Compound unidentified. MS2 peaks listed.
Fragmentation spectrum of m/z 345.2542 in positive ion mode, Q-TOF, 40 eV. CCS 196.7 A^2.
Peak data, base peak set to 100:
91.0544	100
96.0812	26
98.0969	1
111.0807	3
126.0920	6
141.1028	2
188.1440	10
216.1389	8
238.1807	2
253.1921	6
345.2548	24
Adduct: [M+H]+
Formula: C21H32N2O2
Smiles: CC1CC(NC(=O)C2(C)CCN(Cc3ccccc3)CC2)CC(C)O1
Name: 1-benzyl-N-(2,6-dimethyloxan-4-yl)-4-methylpiperidine-4-carboxamide
